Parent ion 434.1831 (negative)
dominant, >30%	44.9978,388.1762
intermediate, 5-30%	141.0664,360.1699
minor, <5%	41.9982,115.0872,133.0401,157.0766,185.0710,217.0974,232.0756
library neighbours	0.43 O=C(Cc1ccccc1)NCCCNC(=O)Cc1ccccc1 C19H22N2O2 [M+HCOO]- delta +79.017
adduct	[M+HCOO]-
formula	C22H23N5O2
groups	amide; benzene ring; indole
name	EiM07-17983
smiles	CC(C)C(C(=O)NCCc1c[nH]c2ccccc12)n1nnc2ccccc2c1=O
instrument	Orbitrap ID-X
collision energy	15% (normalized)
